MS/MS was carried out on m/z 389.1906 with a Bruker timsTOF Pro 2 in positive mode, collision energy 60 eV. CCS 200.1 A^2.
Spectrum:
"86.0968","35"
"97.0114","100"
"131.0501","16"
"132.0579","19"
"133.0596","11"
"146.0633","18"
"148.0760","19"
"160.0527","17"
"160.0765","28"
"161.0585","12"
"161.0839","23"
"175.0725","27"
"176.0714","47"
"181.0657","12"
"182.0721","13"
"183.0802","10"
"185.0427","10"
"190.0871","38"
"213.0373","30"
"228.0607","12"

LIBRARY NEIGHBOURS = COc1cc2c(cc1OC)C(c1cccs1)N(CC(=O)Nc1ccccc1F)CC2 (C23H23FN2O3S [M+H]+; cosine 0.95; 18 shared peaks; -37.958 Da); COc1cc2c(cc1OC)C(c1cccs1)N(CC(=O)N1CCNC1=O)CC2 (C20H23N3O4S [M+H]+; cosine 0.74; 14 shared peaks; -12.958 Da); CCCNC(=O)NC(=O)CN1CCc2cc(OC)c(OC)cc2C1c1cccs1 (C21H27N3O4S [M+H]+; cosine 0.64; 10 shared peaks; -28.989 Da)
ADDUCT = [M+H]+
CANDIDATE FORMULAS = C11H29N6O7P (-0.5 ppm), C21H28N2O3S (+3.2 ppm), C14H33N2O6PS (+9.3 ppm); 92 CHNOPSFCl formulas within 10 ppm
FORMULA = C21H28N2O3S
FRAGMENTS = 213.0373 C13H9OS+; 190.0871 C11H12NO2+; 176.0714 C10H10NO2+; 97.0114 C5H5S+; 86.0968 C5H12N+
RDBE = 9
SMILES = COc1cc2c(cc1OC)C(c1cccs1)N(CC(=O)NCC(C)C)CC2
NAME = 2-[6,7-dimethoxy-1-(thiophen-2-yl)-1,2,3,4-tetrahydroisoquinolin-2-yl]-N-(2-methylpropyl)acetamide
